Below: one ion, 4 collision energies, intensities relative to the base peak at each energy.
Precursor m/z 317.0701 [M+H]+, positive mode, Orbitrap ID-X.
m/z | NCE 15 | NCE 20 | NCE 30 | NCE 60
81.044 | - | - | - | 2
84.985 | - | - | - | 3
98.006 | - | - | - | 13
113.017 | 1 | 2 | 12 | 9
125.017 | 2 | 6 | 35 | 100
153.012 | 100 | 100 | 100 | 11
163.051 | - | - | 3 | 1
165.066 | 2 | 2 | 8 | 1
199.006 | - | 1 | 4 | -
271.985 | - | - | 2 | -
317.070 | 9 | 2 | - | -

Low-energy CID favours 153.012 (C6H5N2OS+), whereas high-energy CID favours 125.017 (C5H5N2S+).
1. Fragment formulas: 153.012 C6H5N2OS+, 125.017 C5H5N2S+, 113.017 C4H5N2S+
2. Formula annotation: C14H12N4O3S
3. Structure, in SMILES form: O=C(CSc1ncccn1)NN=Cc1ccc2c(c1)OCO2
